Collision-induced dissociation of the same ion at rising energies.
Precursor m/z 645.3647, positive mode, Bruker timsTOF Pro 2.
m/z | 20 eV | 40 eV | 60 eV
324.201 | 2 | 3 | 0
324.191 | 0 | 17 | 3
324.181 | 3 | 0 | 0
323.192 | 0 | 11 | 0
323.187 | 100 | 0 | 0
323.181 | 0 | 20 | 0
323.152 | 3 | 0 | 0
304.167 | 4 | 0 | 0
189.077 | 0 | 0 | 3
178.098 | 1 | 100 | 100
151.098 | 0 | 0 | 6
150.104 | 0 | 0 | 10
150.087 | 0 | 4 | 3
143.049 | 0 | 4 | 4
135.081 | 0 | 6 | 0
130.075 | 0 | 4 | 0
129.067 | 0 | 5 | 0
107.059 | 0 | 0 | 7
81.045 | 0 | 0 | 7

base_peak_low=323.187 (C19H23N4O+); base_peak_high=178.098 (C9H12N3O+)
Q: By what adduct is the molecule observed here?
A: [2M+H]+
Q: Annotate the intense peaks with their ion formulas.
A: 323.187 C19H23N4O+, 178.098 C9H12N3O+, 150.104 C8H12N3+
Q: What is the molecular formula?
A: C19H22N4O
Q: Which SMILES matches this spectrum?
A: O=C(NC1C2Cc3ccccc3C21)N1CCCC(c2cn[nH]c2)C1
Q: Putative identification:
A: N-{1H,1aH,6H,6aH-cyclopropa[a]inden-1-yl}-3-(1H-pyrazol-4-yl)piperidine-1-carboxamide
